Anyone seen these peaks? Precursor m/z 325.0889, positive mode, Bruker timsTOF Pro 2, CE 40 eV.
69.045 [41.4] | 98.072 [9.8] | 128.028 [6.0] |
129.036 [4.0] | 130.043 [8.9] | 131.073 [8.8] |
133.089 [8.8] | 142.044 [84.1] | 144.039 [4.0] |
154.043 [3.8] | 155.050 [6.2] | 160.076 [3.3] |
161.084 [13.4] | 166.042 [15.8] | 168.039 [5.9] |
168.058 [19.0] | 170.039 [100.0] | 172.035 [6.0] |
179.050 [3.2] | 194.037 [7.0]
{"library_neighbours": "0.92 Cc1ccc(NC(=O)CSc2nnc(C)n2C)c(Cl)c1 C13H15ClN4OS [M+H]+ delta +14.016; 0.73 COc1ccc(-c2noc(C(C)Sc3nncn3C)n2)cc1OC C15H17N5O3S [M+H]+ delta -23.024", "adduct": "[M+H]+", "candidate_formulas": "C14H17ClN4OS (+1.4 ppm), C13H19Cl2FN2O2 (+2.7 ppm), C8H19ClF2N4O3S (-5.6 ppm), C11H12F4N4O3 (-9.0 ppm); 82 CHNOPSFCl formulas within 10 ppm", "formula": "C14H17ClN4OS", "smiles": "n1(C)c(C)nnc1SCC(=O)Nc1c(C)cc(C)cc1Cl"}
